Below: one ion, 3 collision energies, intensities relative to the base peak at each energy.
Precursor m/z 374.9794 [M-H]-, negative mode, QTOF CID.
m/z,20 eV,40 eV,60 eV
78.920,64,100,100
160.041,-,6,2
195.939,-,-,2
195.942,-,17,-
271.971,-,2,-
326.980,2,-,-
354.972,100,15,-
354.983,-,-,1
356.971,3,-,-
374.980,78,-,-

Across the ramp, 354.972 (C16H8BrN2O3-) is the base peak at the low end and 78.920 (Br-) at the high end.
Fragments	354.972 C16H8BrN2O3-, 78.920 Br-
Formula	C16H10BrFN2O3
Smiles	CN1C(=O)c2ccc(C(=O)Nc3ccc(Br)cc3F)cc2C1=O
